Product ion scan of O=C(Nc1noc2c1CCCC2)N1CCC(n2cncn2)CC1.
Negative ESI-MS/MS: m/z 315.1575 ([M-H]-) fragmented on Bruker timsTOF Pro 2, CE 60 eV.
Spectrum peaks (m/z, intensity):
mz,intensity,formula
68.026,999,C2H2N3-
124.087,392,C6H10N3-
219.100,258,
135.056,143,C7H7N2O-
122.061,140,C7H8NO-
150.068,109,
136.063,105,
135.022,89,
151.099,53,
108.033,43,
135.017,35,
108.045,33,C6H6NO-
120.054,28,
117.063,23,
122.072,22,C6H8N3-
